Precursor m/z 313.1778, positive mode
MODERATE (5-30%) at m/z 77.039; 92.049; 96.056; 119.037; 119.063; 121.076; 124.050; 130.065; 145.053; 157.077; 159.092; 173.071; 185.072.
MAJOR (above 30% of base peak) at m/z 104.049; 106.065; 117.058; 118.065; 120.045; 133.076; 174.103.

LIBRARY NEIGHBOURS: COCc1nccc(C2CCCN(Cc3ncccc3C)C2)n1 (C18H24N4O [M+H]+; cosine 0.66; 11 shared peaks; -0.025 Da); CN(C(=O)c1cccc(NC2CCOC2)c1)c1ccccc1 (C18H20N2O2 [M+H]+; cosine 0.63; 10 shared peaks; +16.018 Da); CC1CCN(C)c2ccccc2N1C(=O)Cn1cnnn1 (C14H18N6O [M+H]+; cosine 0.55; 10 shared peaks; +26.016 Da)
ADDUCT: [M+H]+
FORMULA: C16H20N6O
FRAGMENTS: 118.065 C8H8N+; 106.065 C7H8N+; 104.049 C7H6N+
SMILES: CC(C)(C)c1nnnn1CC(=O)N(CCC#N)c1ccccc1
NAME: 2-(5-tert-butyl-1H-1,2,3,4-tetrazol-1-yl)-N-(2-cyanoethyl)-N-phenylacetamide
INSTRUMENT: Bruker timsTOF Pro 2
COLLISION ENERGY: 40 eV
CCS: 175.7
